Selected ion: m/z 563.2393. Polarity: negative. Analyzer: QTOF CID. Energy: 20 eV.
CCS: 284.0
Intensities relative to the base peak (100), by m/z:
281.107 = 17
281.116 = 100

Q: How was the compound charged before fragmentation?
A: [2M-H]-
Q: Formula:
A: C14H14N6O
